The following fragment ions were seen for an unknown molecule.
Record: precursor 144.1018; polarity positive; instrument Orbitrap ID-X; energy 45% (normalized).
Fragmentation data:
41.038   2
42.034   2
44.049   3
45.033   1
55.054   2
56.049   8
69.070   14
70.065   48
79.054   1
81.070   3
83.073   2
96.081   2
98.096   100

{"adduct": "[M+H]+", "formula": "C7H13NO2", "smiles": "CC1(C(=O)O)CCCNC1"}
